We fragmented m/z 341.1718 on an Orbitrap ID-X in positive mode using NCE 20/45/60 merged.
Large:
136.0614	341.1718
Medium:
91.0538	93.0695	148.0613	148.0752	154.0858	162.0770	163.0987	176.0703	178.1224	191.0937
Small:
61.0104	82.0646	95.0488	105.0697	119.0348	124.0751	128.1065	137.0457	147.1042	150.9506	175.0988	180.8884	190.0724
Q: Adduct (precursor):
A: [M+H]+
Q: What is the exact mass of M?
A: 340.1648
Q: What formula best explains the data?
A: C17H20N6O2
Q: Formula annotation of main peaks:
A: 178.1224 C11H16NO+, 176.0703 C10H10NO2+, 162.0770 C7H8N5+, 136.0614 C5H6N5+, 93.0695 C7H9+
Q: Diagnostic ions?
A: 136.0614 = protonated adenine
Q: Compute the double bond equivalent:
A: 11
Q: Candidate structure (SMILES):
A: COc1c(C)ccc(NC(=O)C(C)n2cnc3c(N)ncnc32)c1C
